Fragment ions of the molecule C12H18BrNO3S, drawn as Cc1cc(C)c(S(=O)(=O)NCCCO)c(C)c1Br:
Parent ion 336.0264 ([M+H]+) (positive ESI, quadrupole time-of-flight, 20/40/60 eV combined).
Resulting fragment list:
336.0247; 8 / 318.0143; 14 / 260.9581; 21 / 196.9963; 64 / 118.0775; 63 /
117.0704; 100 / 115.0546; 25 / 103.0549; 17 / 91.0544; 20
